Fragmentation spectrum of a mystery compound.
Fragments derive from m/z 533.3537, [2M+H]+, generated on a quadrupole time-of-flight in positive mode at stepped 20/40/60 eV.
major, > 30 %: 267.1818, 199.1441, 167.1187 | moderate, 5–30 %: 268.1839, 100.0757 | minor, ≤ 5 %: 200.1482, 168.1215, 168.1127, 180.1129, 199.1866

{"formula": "C13H22N4O2", "smiles": "COC1CC(c2ncc[nH]2)N(CCC(=O)N(C)C)C1"}
